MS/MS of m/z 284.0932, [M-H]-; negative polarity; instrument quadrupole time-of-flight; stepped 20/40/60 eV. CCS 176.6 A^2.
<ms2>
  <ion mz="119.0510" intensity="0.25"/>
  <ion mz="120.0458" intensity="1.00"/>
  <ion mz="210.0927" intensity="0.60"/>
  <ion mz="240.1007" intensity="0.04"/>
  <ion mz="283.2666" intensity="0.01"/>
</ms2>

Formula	C16H15NO4
Smiles	COc1ccc(CNC(=O)c2ccccc2)cc1C(=O)O
Name	2-methoxy-5-[(phenylformamido)methyl]benzoic acid
